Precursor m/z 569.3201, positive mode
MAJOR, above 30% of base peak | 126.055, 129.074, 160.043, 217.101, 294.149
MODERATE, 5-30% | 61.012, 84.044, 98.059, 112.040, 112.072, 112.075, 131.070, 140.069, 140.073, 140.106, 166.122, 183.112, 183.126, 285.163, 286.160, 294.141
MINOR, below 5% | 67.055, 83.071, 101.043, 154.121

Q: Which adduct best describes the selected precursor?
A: [2M+H]+
Q: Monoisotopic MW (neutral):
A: 284.1558
Q: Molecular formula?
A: C14H24N2O2S
Q: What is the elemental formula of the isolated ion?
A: C28H49N4O4S2+
Q: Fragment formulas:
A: 183.112 C9H15N2O2+; 160.043 C6H10NO2S+; 129.074 C7H13S+; 126.055 C6H8NO2+; 112.075 C6H10NO+
Q: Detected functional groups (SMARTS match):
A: amide; lactam; thioether
Q: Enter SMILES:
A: CCN1CC(C(=O)NCCSC2CCCC2)CC1=O
Q: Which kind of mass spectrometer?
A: Bruker timsTOF Pro 2
Q: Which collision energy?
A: 60 eV
Q: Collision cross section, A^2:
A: 244.5
